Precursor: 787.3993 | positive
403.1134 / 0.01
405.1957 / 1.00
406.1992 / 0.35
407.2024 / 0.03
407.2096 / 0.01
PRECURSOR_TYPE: [2M+Na]+
MolecularFormula: C23H27FN2O2
Instrument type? Bruker timsTOF Pro 2
CE: 40 eV
CCS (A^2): 276.6
